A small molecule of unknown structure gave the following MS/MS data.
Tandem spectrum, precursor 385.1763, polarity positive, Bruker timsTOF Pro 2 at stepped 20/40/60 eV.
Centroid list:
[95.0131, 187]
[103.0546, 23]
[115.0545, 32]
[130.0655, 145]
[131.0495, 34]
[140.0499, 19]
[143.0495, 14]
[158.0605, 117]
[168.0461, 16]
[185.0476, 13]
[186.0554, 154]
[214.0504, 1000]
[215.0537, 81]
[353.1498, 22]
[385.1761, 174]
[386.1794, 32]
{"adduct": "[M+H]+", "neutral_mass": "384.1685", "precursor_ion": "C21H25N2O5+", "fragments": "214.0504 C12H8NO3+; 186.0554 C11H8NO2+; 95.0131 C5H3O2+", "formula": "C21H24N2O5", "rdbe": "11", "groups": "ester, amide, methoxy, benzene ring, pyrrolidine, furan", "smiles": "C(C)(C)C1C(C(=O)OC)CCN1C(=O)c1cccc(NC(=O)c2ccco2)c1"}
